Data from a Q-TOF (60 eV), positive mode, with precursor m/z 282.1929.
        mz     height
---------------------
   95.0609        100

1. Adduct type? [M+H]+
2. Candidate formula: C13H23N5O2
3. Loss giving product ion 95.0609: C8H17N3O2
4. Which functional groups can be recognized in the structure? alcohol, tertiary amine, urea, piperazine, imidazole
5. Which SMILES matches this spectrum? CC(O)CN1CCN(C(=O)NCc2nccn2C)CC1
